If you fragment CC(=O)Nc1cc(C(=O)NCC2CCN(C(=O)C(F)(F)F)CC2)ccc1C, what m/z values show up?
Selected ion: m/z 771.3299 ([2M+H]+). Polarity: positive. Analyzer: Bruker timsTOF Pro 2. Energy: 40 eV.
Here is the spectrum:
intense [above 30% of base peak]	176.071 344.158
faint [below 5%]	134.060
